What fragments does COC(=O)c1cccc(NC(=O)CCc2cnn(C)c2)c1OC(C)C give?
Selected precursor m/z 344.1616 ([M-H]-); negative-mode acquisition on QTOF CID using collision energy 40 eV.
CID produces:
strong (>30%): 166.0502 192.0315
medium (5-30%): 134.0219 151.0250 165.0430 225.0860
weak (<5%): 76.0185 151.0289
CCS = 184.6
